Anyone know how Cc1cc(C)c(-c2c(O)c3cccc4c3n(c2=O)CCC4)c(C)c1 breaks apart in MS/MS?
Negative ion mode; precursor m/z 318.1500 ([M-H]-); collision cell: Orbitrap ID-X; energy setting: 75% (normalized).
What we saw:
MEDIUM, 5-30% at m/z 144.0572, 300.1380, 318.1487.
TALL, 30-100% at m/z 159.0806.
